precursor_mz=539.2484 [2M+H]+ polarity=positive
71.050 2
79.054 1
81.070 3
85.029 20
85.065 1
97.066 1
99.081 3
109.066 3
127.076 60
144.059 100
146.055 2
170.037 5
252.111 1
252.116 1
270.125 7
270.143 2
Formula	C12H19N3O2S
Smiles	CC(C)c1nnc(NC(=O)CCC2CCCO2)s1
Name	3-(oxolan-2-yl)-N-[5-(propan-2-yl)-1,3,4-thiadiazol-2-yl]propanamide
Instrument	Bruker timsTOF Pro 2
Collision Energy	60 eV
Ccs	228.4
